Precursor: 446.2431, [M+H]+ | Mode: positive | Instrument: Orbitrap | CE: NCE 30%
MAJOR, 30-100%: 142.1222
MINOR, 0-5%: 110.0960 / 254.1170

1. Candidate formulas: C23H35F3NO2P (+0.2 ppm), C27H31N3O3 (-1.6 ppm), C18H40ClN3O5S (-4.3 ppm); 54 CHNOPSFCl formulas within 5 ppm
2. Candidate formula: C27H31N3O3
3. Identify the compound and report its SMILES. COCCN1C(=O)c2ccccc2C(C(=O)NCCc2c[nH]c3ccccc23)C12CCCC2
